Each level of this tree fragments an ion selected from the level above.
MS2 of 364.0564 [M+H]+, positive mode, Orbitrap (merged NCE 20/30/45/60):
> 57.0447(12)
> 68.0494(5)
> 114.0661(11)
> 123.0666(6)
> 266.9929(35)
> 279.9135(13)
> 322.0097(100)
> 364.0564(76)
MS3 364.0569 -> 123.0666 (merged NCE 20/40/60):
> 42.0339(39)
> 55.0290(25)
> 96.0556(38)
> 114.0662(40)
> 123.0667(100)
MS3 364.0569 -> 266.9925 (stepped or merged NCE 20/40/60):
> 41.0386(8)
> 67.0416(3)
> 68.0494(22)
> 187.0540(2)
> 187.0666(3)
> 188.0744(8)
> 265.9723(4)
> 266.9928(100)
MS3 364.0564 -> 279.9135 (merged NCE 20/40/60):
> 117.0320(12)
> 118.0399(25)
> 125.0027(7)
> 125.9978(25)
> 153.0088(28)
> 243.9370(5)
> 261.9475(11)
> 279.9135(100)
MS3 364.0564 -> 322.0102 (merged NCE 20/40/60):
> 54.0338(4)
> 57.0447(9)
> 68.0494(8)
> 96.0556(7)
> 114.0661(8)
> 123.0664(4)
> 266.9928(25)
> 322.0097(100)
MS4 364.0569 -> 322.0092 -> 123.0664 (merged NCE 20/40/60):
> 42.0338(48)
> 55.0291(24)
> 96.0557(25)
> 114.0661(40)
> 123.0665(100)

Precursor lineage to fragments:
C15H16BrFN5+ -(C3H6)-> C12H10BrFN5+
Formula	C15H15BrFN5
Smiles	Cc1nc(-c2cnc(-c3ccc(Br)cc3F)[nH]2)n(C(C)C)n1
